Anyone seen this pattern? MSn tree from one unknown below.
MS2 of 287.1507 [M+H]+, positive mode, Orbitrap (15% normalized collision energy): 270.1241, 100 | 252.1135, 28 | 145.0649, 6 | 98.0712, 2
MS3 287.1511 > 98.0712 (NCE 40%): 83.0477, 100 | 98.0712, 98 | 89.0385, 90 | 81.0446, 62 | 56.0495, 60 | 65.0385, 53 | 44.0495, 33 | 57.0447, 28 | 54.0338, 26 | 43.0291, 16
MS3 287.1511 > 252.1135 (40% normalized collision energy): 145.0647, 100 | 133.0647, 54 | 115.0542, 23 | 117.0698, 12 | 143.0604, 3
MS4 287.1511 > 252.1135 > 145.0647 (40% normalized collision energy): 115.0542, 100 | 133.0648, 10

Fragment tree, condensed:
C15H19N4O2+ -(C11H11NO2)-> C4H8N3+
C15H19N4O2+ -(H5NO)-> C15H14N3O+ -(C5H5N3)-> C10H9O+
Formula: C15H18N4O2
Smiles: COc1cccc2c1CCC2(N)C(=O)Nc1ccn(C)n1
